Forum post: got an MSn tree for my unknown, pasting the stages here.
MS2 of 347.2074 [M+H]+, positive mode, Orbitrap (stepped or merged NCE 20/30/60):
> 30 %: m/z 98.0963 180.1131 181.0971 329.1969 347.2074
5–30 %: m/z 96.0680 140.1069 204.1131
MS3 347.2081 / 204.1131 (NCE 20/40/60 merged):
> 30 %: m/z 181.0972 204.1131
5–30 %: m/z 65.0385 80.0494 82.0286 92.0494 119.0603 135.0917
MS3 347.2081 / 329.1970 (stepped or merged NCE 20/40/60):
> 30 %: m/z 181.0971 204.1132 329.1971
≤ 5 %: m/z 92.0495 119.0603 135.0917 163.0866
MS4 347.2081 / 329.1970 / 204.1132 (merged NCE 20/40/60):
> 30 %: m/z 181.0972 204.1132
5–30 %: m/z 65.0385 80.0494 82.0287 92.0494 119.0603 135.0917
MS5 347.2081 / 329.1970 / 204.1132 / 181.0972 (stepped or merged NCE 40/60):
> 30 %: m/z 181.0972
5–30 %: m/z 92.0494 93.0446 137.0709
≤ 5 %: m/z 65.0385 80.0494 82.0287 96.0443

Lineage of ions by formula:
C18H27N4O3+, minus C7H13NO2 gives C11H14N3O+
C18H27N4O3+, minus H2O gives C18H25N4O2+, minus C7H11NO gives C11H14N3O+
Q: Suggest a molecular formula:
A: C18H26N4O3
Q: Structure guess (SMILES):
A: CC(=O)NC1(C(=O)Nc2ccc(N3CCOCC3)cn2)CCCCC1
